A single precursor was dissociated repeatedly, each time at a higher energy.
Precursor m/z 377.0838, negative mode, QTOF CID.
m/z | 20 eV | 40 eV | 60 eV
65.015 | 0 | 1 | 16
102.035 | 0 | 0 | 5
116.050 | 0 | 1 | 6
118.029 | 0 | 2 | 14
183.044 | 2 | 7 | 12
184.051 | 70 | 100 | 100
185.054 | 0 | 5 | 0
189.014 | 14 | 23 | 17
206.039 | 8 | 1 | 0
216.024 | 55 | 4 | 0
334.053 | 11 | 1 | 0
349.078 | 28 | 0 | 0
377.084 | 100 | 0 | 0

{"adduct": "[M-H]-", "fragments": "216.024 C10H6N3OS-; 189.014 C9H5N2OS-; 118.029 C7H4NO-", "formula": "C18H14N6O2S", "smiles": "n1nccn1-c1ccccc1C(=O)Nc1nc(-c2cccc(OC)c2)ns1"}
